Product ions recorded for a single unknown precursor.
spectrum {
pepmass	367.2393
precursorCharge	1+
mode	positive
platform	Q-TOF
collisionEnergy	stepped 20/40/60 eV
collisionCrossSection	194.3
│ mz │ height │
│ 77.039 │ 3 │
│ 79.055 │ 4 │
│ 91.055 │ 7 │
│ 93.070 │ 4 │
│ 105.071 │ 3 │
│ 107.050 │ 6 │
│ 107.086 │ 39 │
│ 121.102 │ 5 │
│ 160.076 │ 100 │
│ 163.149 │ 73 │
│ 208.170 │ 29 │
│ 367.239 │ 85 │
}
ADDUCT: [M+H]+
FORMULA: C23H30N2O2
SMILES: c1(CCNC(=O)C23CC4CC(C)(CC(C)(C4)C2)C3)nc2c(C)cccc2o1
NAME: 3,5-dimethyl-N-[2-(4-methyl-1,3-benzoxazol-2-yl)ethyl]adamantane-1-carboxamide
